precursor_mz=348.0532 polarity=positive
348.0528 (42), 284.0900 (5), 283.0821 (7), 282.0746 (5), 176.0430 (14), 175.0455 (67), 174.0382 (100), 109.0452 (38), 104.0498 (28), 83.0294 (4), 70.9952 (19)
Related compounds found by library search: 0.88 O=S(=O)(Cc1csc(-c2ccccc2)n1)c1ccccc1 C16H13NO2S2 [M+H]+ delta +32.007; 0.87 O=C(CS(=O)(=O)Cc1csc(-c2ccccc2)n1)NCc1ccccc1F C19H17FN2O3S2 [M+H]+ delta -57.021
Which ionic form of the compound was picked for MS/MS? [M+H]+
Q: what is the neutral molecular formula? C17H14FNO2S2
Precursor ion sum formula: C17H15FNO2S2+
Main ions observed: 175.0455 C10H9NS+; 109.0452 C7H6F+
Going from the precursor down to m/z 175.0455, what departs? C7H6FO2S
Are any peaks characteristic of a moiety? 109.0452 = fluorobenzyl
Which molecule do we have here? 4-{[(2-fluorophenyl)methanesulfonyl]methyl}-2-phenyl-1,3-thiazole
What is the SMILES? C(c1csc(-c2ccccc2)n1)S(=O)(=O)Cc1ccccc1F
Which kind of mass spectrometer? Bruker timsTOF Pro 2
CE: 20/40/60 eV combined
Collision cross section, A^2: 172.8
